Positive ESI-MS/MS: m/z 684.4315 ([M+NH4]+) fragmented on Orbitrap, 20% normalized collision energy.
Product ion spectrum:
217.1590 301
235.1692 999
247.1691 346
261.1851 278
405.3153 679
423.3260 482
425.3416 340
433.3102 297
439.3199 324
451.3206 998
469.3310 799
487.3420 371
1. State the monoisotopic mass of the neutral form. 666.3979
2. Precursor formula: C36H62NO11+
3. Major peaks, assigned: 469.3310 C30H45O4+, 451.3206 C30H43O3+, 423.3260 C29H43O2+, 405.3153 C29H41O+, 235.1692 C15H23O2+
4. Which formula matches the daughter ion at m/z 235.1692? C15H23O2+
5. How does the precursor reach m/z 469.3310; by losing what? C6H17NO7
6. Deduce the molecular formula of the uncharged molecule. C36H58O11
7. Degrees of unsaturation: 8
8. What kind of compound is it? Prenol lipids / Terpene glycosides
9. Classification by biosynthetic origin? Terpenoids; Triterpenoids; Oleanane triterpenoids
10. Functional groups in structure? carboxylic acid, alcohol, glycoside
11. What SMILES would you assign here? CC1(C)CCC2(C(=O)O)CCC3(C)C(=CCC4C5(C)CC(O)C(OC6OC(CO)C(O)C(O)C6O)C(C)(CO)C5C(O)CC43C)C2C1
12. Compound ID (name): 3-(Hexopyranosyloxy)-2,6,23-trihydroxyolean-12-en-28-oic acid
